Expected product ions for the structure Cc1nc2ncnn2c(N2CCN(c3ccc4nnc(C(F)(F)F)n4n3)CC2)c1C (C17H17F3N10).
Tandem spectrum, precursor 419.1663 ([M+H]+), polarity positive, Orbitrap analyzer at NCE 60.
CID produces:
x = { 56.0491, 80.0490, 81.0443, 106.0647, 109.0504, 133.0755, 148.0865, 149.0817, 159.0786, 162.0769, 163.0975, 176.0927, 188.0927, 190.1083, 256.0801, 419.1657 };
intensity = { 11, 13, 10, 13, 45, 27, 12, 9, 31, 18, 32, 32, 10, 100, 73, 13 };
assignment = ["C3H6N+", "", "C4H5N2+", "", "", "", "", "C7H9N4+", "", "C7H8N5+", "", "C8H10N5+", "C9H10N5+", "C9H12N5+", "C10H9F3N5+", "C17H18F3N10+"]
